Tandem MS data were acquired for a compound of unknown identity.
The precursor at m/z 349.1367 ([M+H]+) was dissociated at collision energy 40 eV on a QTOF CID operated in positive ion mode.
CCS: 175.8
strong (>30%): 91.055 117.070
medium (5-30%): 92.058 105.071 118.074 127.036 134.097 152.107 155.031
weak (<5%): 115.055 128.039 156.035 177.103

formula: C18H18F2N2O3
smiles: C1Oc2cc(F)cc(F)c2C1NC(=O)NC(CO)Cc1ccccc1
